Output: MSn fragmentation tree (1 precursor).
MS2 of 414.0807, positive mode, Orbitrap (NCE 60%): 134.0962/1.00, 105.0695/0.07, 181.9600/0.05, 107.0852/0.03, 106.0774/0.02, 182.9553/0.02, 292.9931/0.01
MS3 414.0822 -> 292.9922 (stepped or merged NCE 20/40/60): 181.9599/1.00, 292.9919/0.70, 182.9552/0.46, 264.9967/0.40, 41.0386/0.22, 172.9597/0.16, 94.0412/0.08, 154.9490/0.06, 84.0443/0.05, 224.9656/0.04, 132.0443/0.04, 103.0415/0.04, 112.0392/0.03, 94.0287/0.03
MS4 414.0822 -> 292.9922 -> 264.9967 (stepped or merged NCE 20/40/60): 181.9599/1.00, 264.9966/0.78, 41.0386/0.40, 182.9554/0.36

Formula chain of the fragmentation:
C20H21BrN3O2+ -(C8H11N)-> C12H10BrN2O2+ -(CO)-> C11H10BrN2O+
Adduct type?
[M+H]+
Give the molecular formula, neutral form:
C20H20BrN3O2
Deduced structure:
c1(C)cc(C)ccc1N1CC(C(=O)NN=Cc2ccc(Br)cc2)CC1=O
